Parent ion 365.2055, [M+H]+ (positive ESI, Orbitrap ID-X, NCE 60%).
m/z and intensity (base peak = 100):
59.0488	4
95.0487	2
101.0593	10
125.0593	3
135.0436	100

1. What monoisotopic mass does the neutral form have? 364.1998
2. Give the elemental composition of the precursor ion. C19H29N2O5+
3. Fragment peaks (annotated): 135.0436 C8H7O2+; 101.0593 C5H9O2+; 59.0488 C3H7O+
4. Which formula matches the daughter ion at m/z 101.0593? C5H9O2+
5. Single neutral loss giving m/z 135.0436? C11H22N2O3
6. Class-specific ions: 135.0436 = methylenedioxybenzyl or methoxybenzoyl
7. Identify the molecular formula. C19H28N2O5
8. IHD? 7
9. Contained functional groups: ester, amide, methoxy, benzene ring
10. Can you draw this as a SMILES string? COC(=O)CCCNC(=O)C(CC(C)C)NC(=O)c1ccc(OC)cc1
